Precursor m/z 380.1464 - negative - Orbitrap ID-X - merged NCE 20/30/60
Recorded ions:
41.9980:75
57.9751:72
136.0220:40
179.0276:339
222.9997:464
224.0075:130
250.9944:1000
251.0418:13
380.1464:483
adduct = [M-H]-
formula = C18H27N3O2S2
groups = amide, thioether, thiophene, pyrimidine
smiles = CCCCN(CCCC)C(=O)CSc1nc2sc(C)c(C)c2c(=O)[nH]1
